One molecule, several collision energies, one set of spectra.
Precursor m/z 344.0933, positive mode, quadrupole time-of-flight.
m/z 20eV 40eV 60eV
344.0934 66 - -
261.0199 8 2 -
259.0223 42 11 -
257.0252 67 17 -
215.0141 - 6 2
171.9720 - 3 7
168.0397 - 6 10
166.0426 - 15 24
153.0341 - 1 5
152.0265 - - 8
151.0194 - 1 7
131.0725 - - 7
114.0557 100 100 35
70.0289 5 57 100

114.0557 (C5H8NO2+) dominates at low energy and 70.0289 (C3H4NO+) at high energy.
ADDUCT	[M+H]+
FORMULA	C15H19Cl2N3O2
SMILES	O=C(N1CCOCC1)N1CCN(c2ccc(Cl)c(Cl)c2)CC1
